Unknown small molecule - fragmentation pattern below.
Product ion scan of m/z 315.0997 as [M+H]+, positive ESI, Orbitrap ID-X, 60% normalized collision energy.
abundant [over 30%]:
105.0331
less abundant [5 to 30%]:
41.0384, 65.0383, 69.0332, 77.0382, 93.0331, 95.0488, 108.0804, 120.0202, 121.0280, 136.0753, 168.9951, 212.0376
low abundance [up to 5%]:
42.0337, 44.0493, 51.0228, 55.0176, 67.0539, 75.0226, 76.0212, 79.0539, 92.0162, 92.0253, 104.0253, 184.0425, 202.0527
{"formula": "C13H18N2O5S", "smiles": "CC(CNC(=O)c1cccc(S(=O)(=O)N(C)C)c1)C(=O)O"}
